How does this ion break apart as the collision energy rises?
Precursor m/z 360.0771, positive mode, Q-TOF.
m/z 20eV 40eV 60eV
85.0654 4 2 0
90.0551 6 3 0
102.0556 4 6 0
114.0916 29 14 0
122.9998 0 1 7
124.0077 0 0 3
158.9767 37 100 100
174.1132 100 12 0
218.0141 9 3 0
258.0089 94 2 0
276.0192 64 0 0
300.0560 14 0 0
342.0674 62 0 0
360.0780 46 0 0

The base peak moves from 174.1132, C8H16NO3+, at the lowest energy to 158.9767, C7H5Cl2+, at the highest.
Adduct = [M+H]+
Fragments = 342.0674 C16H18Cl2NO3+, 300.0560 C14H16Cl2NO2+, 276.0192 C11H12Cl2NO3+, 258.0089 C11H10Cl2NO2+, 174.1132 C8H16NO3+, 158.9767 C7H5Cl2+, 114.0916 C6H12NO+
Formula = C16H19Cl2NO4
Smiles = O=C(O)CCN(C(=O)Cc1c(Cl)cccc1Cl)C1CCOCC1
